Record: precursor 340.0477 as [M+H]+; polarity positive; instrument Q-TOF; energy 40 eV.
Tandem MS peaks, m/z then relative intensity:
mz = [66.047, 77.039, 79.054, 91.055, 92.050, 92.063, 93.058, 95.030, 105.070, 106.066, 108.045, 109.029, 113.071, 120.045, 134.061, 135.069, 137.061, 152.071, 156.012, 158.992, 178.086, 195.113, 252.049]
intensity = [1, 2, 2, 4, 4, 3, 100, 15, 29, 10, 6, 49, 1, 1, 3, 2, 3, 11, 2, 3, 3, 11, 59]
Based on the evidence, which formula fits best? C15H14FNO3S2. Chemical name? N-[4-(4-fluorobenzenesulfonyl)phenyl]-2-(methylsulfanyl)acetamide. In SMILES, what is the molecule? CSCC(=O)Nc1ccc(S(=O)(=O)c2ccc(F)cc2)cc1.
